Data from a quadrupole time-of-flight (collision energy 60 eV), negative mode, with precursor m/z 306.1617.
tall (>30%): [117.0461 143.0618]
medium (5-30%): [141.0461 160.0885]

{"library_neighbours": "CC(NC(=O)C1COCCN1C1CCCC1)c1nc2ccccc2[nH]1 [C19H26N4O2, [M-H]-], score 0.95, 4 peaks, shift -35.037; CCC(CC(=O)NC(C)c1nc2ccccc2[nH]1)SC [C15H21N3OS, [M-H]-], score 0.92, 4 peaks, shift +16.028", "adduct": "[M-H]-", "candidate_formulas": "C19H21N3O (+1.7 ppm), C13H23F2N3O3 (-5.8 ppm), C12H26N3O4P (+9.4 ppm); 17 CHNOPSFCl formulas within 10 ppm", "formula": "C19H21N3O", "fragments": "160.0885 C9H10N3-, 143.0618 C9H7N2-, 117.0461 C7H5N2-", "groups": "amide, benzene ring, imidazole", "smiles": "CCC(C(=O)NC(C)c1nc2ccccc2[nH]1)c1ccccc1"}
